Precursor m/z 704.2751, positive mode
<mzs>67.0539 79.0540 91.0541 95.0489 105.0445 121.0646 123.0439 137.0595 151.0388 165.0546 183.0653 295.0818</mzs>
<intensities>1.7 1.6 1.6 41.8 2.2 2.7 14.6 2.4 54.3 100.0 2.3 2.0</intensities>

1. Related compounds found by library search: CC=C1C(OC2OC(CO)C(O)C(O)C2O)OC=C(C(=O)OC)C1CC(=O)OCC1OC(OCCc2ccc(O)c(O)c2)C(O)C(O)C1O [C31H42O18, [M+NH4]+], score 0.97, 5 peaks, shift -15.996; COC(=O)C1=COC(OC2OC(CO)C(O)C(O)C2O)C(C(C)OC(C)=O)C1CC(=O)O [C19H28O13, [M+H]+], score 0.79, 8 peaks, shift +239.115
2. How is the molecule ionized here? [M+NH4]+
3. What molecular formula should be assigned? C31H42O17
4. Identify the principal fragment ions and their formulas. 165.0546 C9H9O3+; 151.0388 C8H7O3+; 95.0489 C6H7O+
5. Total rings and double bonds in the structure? 11
6. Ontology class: Lipids and lipid-like molecules > Saccharolipids
7. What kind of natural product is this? Terpenoids; Monoterpenoids; Secoiridoid monoterpenoids
8. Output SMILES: CC=C1C(OC2OC(CO)C(O)C(O)C2O)OC=C(C(=O)OC)C1CC(=O)OCC1OC(OCCc2ccc(O)cc2)C(O)C(O)C1O
9. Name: Nuezhenide
10. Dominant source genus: Ligustrum
11. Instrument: Orbitrap ID-X
12. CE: NCE 60
